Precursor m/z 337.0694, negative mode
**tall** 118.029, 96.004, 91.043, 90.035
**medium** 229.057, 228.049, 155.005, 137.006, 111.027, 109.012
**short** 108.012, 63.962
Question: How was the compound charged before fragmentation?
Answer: [M-H]-
Question: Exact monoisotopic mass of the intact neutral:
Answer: 338.0759
Question: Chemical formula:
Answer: C15H18N2O3S2
Question: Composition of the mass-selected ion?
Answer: C15H17N2O3S2-
Question: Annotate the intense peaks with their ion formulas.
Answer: 229.057 C13H11NOS-; 228.049 C13H10NOS-; 118.029 C7H4NO-; 111.027 C6H7S-; 109.012 C6H5S-; 96.004 C5H4S-; 91.043 C6H5N-; 90.035 C6H4N-
Question: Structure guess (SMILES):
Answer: C(=O)(CCc1ccsc1)Nc1cccc(S(=O)(=O)N(C)C)c1
Question: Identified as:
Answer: N-[3-(dimethylsulfamoyl)phenyl]-3-(thiophen-3-yl)propanamide
Question: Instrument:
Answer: Bruker timsTOF Pro 2
Question: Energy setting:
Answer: 60 eV
Question: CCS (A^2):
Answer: 181.2
